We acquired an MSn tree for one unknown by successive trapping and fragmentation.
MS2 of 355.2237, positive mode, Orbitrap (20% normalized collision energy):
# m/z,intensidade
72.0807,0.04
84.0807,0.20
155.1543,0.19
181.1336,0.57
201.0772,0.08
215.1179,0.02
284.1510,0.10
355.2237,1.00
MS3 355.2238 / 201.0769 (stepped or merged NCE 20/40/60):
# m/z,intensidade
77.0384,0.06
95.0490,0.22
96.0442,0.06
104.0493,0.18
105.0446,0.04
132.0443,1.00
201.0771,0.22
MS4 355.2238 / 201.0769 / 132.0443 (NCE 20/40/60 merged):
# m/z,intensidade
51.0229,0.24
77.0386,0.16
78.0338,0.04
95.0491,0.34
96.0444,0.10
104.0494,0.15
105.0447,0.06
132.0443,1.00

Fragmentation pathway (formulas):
C19H27N6O+, minus C9H18N2 gives C10H9N4O+, minus C2H3N3 gives C8H6NO+
Question: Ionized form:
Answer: [M+H]+
Question: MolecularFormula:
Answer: C19H26N6O
Question: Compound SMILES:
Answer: O=C(Nc1cccc(Cn2cncn2)c1)N1CCCC(N2CCCC2)C1
